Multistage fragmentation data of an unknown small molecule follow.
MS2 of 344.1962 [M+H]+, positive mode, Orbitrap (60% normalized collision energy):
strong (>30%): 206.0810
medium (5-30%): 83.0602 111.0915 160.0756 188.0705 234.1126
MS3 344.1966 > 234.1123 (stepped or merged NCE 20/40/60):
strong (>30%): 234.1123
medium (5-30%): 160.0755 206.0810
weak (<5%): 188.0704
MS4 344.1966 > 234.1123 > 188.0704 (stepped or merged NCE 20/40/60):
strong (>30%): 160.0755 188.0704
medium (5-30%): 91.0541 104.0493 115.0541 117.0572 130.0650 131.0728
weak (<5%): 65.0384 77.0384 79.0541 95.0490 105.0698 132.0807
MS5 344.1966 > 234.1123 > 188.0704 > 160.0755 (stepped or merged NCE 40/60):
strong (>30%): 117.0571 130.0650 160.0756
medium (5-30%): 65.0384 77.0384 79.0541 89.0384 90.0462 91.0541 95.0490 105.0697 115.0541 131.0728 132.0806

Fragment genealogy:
C19H26N3O3+ -(C6H10N2)-> C13H16NO3+ -(C2H6O)-> C11H10NO2+ -(CO)-> C10H10NO+
1. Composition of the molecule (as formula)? C19H25N3O3
2. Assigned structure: C12=C(C(=O)CCC1)C(c1cnn(CC)c1C)C(C(=O)OCC)=C(C)N2
